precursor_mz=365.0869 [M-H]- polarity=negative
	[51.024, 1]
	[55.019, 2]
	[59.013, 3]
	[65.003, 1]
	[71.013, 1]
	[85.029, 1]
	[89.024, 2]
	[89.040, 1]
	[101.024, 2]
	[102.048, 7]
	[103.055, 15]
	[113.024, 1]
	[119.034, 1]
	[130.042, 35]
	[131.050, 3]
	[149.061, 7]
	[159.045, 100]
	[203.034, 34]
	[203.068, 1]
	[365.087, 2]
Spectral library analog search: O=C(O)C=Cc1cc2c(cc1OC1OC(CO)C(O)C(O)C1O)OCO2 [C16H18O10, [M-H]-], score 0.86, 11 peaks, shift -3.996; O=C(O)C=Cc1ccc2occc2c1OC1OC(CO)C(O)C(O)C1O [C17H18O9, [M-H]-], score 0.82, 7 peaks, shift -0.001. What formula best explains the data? C17H18O9. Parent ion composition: C17H17O9-. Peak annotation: 203.034 C11H7O4-, 159.045 C10H7O2-, 130.042 C9H6O-. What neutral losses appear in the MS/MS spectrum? C6H10O5 (an anhydrohexose) to 203.034. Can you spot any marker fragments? 59.013 = acetate or sugar cross-ring ion. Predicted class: Organooxygen compounds. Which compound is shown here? Psoralenoside. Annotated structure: O=C(O)C=Cc1cc2ccoc2cc1OC1OC(CO)C(O)C(O)C1O. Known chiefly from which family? Fabaceae. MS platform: Orbitrap ID-X, MSn scans merged into one pseudo-MS2. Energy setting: NCE 20/30/40/60 merged.
